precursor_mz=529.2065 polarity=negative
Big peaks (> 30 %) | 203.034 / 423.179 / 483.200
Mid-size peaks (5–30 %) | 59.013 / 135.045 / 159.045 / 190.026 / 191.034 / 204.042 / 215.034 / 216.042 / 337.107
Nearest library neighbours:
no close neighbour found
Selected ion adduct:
[M+HCOO]-
Predicted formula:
C27H32O8
What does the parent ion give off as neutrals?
CH2O2 (formic acid from the adduct) to 483.200
What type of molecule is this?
Prenol lipids / Terpene lactones
Biosynthetic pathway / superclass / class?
Terpenoids; Triterpenoids
Q: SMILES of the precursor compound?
CC(=O)OC1c2c3c(cc(O)c2C(=O)OC1C)OC1(C)C(O)CC2C(C)(C)C(=O)C=CC2(C)C1C3
What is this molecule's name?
Chrodrimanin B
Which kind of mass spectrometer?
Orbitrap ID-X
Which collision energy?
stepped or merged NCE 15/20/60
